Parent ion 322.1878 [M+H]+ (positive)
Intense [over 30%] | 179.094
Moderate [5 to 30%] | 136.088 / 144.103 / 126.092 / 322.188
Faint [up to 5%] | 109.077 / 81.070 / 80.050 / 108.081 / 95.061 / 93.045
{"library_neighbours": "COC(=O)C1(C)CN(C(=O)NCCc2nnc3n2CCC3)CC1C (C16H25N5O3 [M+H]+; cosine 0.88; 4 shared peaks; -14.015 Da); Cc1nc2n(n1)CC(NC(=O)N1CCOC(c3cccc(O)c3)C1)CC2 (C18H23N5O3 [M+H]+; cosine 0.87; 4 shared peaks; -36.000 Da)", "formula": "C15H23N5O3", "precursor_ion": "C15H24N5O3+", "fragments": "179.094 C8H11N4O+, 144.103 C7H14NO2+, 136.088 C7H10N3+", "rdbe": "7", "smiles": "CN(C)c1nccc(CNC(=O)N2CCCC(CC(=O)O)C2)n1", "instrument": "Bruker timsTOF Pro 2", "collision_energy": "stepped 20/40/60 eV", "ccs": "174.4"}
